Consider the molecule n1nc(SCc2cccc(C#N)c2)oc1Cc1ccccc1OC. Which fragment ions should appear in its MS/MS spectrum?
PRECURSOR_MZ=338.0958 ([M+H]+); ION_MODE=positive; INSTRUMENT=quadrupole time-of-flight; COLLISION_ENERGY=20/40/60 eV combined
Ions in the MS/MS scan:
DOMINANT (>30%): m/z 116.050 338.097
INTERMEDIATE (5-30%): m/z 89.039 91.055 121.065 236.108
MINOR (<5%): m/z 131.062 190.067 191.074 206.097 224.108 230.039
Collision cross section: 176.2
